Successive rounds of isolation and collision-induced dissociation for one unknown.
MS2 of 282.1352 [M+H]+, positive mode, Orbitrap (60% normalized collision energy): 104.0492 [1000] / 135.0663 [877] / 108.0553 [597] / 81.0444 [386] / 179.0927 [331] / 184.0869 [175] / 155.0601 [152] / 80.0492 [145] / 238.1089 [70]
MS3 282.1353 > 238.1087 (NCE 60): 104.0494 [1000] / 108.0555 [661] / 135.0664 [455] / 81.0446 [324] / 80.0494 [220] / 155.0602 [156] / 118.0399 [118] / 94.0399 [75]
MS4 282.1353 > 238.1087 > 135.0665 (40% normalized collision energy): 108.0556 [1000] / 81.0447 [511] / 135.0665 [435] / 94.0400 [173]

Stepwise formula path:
C15H16N5O+ -(C2H4O)-> C13H12N5+
FORMULA	C15H15N5O
SMILES	OCCn1cc(Nc2ccnc(-c3ccccc3)n2)cn1
